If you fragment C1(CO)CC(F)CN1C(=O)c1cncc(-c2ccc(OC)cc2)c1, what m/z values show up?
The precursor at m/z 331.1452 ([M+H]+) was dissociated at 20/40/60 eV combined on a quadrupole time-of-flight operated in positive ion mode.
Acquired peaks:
LARGE [30-100%] | 331.1460 [C18H20FN2O3+]
MEDIUM [5-30%] | 141.0576 [C10H7N+],143.0733 [C10H9N+],169.0526 [C11H7NO+],170.0595 [C11H8NO+],171.0678 [C11H9NO+],184.0763 [C12H10NO+],186.0895,212.0711 [C13H10NO2+],214.0865 [C13H12NO2+],230.0815
SMALL [0-5%] | 144.0571,154.0658,155.0730 [C11H9N+],159.0790,187.0741
Ion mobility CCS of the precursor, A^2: 183.9
